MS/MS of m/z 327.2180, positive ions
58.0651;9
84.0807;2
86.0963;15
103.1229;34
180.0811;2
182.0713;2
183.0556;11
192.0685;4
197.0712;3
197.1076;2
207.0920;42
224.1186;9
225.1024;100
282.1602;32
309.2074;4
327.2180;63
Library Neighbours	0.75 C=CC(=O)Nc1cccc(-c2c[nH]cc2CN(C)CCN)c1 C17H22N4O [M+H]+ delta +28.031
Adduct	[M+H]+
Formula	C19H26N4O
Fragments	282.1602 C17H20N3O+, 225.1024 C14H13N2O+, 207.0920 C14H11N2+, 103.1229 C5H15N2+, 86.0963 C5H12N+
Smiles	CN(C)CCCNC(=O)c1ccccc1-c1n[nH]c2c1CCCC2
Instrument	Orbitrap ID-X
Collision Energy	NCE 20/30/60 merged
